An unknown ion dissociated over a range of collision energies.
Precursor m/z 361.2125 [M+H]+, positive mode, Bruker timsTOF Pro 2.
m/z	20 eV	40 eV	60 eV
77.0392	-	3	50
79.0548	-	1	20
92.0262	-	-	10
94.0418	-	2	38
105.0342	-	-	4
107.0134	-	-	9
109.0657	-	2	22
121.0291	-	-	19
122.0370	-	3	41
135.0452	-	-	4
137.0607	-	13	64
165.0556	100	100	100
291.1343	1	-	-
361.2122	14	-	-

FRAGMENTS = 165.0556 C9H9O3+; 137.0607 C8H9O2+; 122.0370 C7H6O2+; 121.0291 C7H5O2+; 109.0657 C7H9O+; 94.0418 C6H6O+; 79.0548 C6H7+; 77.0392 C6H5+
FORMULA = C20H28N2O4
SMILES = C(=O)(NC1CCN(C(=O)c2ccc(OC)c(OC)c2)CC1)C(C)C1CC1
